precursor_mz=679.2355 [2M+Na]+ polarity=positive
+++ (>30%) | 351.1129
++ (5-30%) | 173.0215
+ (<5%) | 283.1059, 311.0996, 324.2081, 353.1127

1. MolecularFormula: C15H18F2N2O4
2. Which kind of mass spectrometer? Bruker timsTOF Pro 2
3. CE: 20/40/60 eV combined
4. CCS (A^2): 249.6
